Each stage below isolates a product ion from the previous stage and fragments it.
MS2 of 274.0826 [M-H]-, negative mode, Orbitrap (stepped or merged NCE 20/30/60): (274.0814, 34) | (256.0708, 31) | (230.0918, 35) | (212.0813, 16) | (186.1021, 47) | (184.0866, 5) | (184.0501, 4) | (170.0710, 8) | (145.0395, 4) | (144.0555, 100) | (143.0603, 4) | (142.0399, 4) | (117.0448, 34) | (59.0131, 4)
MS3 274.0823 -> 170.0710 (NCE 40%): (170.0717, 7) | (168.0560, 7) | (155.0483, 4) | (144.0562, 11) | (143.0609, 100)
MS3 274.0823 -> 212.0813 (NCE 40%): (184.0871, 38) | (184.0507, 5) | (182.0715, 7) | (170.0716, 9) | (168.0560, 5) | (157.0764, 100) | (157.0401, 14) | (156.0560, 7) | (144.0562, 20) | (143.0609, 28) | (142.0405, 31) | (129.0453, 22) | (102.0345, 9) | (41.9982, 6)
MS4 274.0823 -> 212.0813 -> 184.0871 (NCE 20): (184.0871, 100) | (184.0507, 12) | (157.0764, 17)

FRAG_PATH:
C13H12N3O4- -(CH2O3)-> C12H10N3O- -(CO)-> C11H10N3-
FORMULA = C13H13N3O4
SMILES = O=C(O)CCC(Nc1ncnc2ccccc12)C(=O)O
